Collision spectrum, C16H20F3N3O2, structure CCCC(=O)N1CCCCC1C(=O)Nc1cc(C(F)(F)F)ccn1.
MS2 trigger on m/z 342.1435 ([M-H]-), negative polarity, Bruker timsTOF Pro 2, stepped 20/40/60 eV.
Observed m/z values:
Less abundant, 5-30% | 134.022
Abundant, above 30% of base peak | 161.033 [C6H4F3N2-] 272.102 [C12H13F3N3O-] 342.143 [C16H19F3N3O2-]
